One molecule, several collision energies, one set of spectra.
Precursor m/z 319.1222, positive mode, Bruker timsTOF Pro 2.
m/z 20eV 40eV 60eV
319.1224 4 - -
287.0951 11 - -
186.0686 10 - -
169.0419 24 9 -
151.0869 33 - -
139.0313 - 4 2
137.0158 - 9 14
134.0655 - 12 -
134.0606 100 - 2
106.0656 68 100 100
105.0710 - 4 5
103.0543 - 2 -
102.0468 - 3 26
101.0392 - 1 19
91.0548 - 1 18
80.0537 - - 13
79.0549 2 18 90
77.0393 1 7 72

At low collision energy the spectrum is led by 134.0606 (C8H8NO+); at high energy, 106.0656 (C7H8N+) takes over.
Q: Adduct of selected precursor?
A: [M+H]+
Q: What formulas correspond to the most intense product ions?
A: 287.0951 C16H16ClN2O+, 169.0419 C9H10ClO+, 151.0869 C8H11N2O+, 137.0158 C8H6Cl+, 134.0606 C8H8NO+, 106.0656 C7H8N+, 102.0468 C8H6+, 101.0392 C8H5+
Q: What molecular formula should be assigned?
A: C17H19ClN2O2
Q: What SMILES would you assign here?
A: COCC(NC(=O)c1[nH]ccc1C1CC1)c1cccc(Cl)c1
Q: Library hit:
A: N-[1-(3-chlorophenyl)-2-methoxyethyl]-3-cyclopropyl-1H-pyrrole-2-carboxamide
